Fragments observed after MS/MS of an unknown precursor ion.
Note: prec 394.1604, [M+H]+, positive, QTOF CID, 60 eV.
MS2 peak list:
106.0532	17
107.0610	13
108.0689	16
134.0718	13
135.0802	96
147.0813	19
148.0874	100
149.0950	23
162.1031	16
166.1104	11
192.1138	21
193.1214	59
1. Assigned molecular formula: C19H24FN3O3S
2. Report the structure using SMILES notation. Cc1nc(N2CCOCC2)ccc1NC(C)c1ccc(S(C)(=O)=O)c(F)c1
